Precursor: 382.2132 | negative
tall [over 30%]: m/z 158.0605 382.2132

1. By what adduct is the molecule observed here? [M-H]-
2. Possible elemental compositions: C20H31F2N3S (-0.5 ppm), C14H33N5O5S (+0.6 ppm), C22H29N3O3 (-1.1 ppm), C14H31ClFN7O2 (-1.8 ppm), C15H34FN5OS2 (+4.2 ppm); 21 CHNOPSFCl formulas within 5 ppm
3. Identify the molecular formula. C22H29N3O3
4. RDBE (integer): 10
5. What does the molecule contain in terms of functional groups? amide, tertiary amine, benzene ring, pyridine, morpholine
6. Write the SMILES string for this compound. O=C(Cn1ccc(=O)c2ccccc21)NCC1(N2CCOCC2)CCCCC1
7. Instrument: Orbitrap ID-X
8. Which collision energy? NCE 20%
